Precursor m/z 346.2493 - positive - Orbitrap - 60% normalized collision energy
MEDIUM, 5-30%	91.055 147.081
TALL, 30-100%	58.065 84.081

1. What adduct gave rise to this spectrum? [M+H]+
2. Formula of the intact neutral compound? C20H31N3O2
3. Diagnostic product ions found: 91.055 = benzyl/tropylium; 84.081 = tetrahydropyridinium (piperidine type)
4. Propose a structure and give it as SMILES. CC1(C)CC(NC(=O)NC2CCCOc3ccccc32)CC(C)(C)N1
